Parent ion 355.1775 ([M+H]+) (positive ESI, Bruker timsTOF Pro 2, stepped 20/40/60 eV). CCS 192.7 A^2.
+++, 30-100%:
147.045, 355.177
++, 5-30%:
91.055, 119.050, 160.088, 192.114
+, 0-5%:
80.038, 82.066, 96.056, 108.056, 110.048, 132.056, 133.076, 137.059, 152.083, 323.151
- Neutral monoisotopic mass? 354.1692
- Looking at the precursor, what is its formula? C19H23N4O3+
- Give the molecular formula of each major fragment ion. 147.045 C9H7O2+, 119.050 C8H7O+, 91.055 C7H7+
- What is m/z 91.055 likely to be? C7H7+
- Proposed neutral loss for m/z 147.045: C10H16N4O
- Anything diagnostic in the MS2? 91.055 = benzyl/tropylium
- Which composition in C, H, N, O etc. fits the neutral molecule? C19H22N4O3
- RDBE: 11
- What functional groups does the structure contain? amide, methoxy, aniline nitrogen, benzene ring, pyrrolidine, pyrimidine
- Tentative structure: COC1CC(CNC(=O)c2ccc3c(c2)COC3)N(c2ccncn2)C1
